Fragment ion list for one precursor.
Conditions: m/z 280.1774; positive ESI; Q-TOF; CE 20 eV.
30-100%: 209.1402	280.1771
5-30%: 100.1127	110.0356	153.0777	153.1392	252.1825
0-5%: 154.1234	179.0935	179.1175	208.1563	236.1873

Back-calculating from [M+H]+, 280.1774 - 1.0073 yields a neutral mass of 279.1701 Da.
Mass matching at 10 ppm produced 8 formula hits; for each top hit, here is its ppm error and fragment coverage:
C13H21N5O2 +2.1 ppm, 100%
C13H29NOS2 +3.8 ppm, 84%
C8H22ClN9 +5.2 ppm, 81%
Second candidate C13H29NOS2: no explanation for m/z 110.0356. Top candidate C13H21N5O2: C4H4N3O+.
Assigned: C13H21N5O2; ppm error +2.1; rings + double bonds 6.
Given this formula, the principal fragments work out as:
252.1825 C12H22N5O+, loss of carbon monoxide (CO)
209.1402 C10H17N4O+, loss of C3H5NO
179.1175 C10H15N2O+, loss of C3H7N3O
179.0935 C8H11N4O+, loss of C5H11NO
154.1234 C9H16NO+, loss of C4H6N4O
153.1392 C9H17N2+, loss of C4H5N3O2
153.0777 C6H9N4O+, loss of C7H13NO
110.0356 C4H4N3O+, loss of C9H18N2O
100.1127 C6H14N+, loss of C7H8N4O2
Spectrum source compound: CC(C)CN1CCN(C(=O)c2cnn(C)n2)C(C)C1=O, C13H21N5O2.
